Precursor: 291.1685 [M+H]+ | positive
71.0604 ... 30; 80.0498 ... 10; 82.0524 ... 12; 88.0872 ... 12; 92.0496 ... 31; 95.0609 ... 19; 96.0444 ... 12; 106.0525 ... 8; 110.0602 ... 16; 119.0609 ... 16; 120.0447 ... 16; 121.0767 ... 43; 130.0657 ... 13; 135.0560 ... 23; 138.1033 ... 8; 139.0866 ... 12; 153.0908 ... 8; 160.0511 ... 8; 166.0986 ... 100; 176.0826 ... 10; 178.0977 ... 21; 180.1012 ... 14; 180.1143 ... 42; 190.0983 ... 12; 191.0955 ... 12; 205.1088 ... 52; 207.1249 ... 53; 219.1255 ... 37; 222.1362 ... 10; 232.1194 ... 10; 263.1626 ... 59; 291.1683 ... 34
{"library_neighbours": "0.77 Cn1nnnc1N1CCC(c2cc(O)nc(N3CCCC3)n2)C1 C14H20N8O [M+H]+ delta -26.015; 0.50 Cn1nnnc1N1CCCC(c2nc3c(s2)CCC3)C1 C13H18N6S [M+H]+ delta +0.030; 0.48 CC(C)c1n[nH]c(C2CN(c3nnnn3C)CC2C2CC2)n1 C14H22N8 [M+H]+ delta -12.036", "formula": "C12H18N8O", "groups": "pyrrolidine, pyrimidine", "smiles": "CN(C)c1nc(O)cc(C2CCN(c3nnnn3C)C2)n1", "instrument": "Bruker timsTOF Pro 2", "collision_energy": "stepped 20/40/60 eV", "ccs": "162.6"}
